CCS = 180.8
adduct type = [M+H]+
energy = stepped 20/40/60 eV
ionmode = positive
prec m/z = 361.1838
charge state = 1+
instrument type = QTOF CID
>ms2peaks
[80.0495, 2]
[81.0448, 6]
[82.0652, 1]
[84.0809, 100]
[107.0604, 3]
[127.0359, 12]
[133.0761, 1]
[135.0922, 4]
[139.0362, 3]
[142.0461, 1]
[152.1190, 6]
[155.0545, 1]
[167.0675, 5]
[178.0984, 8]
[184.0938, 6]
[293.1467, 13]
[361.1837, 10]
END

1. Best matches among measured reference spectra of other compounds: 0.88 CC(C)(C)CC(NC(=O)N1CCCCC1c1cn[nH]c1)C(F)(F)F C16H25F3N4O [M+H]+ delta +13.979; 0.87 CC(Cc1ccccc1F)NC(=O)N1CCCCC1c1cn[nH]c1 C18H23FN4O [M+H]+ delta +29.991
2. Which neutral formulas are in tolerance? C19H22F2N4O (+1.0 ppm), C15H29N4O2PS (+4.6 ppm), C18H26F2O5 (+4.7 ppm); 62 CHNOPSFCl formulas within 10 ppm
3. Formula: C19H22F2N4O
4. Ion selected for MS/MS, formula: C19H23F2N4O+
5. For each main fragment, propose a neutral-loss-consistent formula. 293.1467 C16H19F2N2O+; 184.0938 C10H12F2N+; 178.0984 C9H12N3O+; 167.0675 C10H9F2+; 135.0922 C8H11N2+; 127.0359 C7H5F2+; 84.0809 C5H10N+; 81.0448 C4H5N2+
6. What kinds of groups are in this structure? urea, benzene ring, piperidine, pyrazole, aryl fluoride
7. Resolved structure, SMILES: O=C(NCC1(c2ccc(F)cc2F)CC1)N1CCCCC1c1cn[nH]c1
